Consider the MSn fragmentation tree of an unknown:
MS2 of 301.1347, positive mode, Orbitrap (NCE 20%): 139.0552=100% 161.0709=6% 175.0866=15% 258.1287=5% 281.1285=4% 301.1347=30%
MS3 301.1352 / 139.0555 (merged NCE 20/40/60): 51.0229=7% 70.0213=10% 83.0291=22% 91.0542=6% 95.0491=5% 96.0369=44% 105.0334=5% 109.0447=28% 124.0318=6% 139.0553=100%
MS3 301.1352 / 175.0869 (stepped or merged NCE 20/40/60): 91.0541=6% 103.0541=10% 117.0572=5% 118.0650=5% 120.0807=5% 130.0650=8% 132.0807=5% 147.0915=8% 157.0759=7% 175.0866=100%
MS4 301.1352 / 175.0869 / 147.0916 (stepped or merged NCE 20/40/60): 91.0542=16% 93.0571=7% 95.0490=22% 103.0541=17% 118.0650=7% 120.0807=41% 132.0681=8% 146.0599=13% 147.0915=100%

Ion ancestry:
C17H18FN2O2+, minus C9H10N2O gives C8H8FO+
C17H18FN2O2+, minus C7H7FO gives C10H11N2O+, minus CO gives C9H11N2+
{"adduct": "[M+H]+", "formula": "C17H17FN2O2", "smiles": "COc1cccc(CNc2ccc3c(c2)C(=O)NCC3)c1F"}
